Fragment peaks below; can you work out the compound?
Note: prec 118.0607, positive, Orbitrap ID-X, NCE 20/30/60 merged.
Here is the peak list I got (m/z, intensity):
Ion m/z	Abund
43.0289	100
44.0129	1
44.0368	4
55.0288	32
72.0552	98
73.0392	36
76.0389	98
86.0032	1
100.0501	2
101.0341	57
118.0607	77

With [M+H]+ as the ion type, we get M = 118.0607 - 1.0073 = 117.0534.
Unique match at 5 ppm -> C3H7N3O2 (-3.4 ppm, RDBE = 2)
So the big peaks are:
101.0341 C3H5N2O2+, loss of ammonia (H3N)
73.0392 C2H5N2O+, loss of CH3NO
72.0552 C2H6N3+, loss of formic acid (or H2O + CO) (CH2O2)
55.0288 C2H3N2+, loss of CH5NO2
44.0368 CH4N2+, loss of C2H4NO2
43.0289 CH3N2+, loss of glycine (C2H5NO2)
Class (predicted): Organic acids and derivatives > Carboxylic acids and derivatives
Which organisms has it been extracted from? Homo sapiens
The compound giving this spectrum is glycocyamine, C3H7N3O2, SMILES NC(N)=NCC(=O)O.
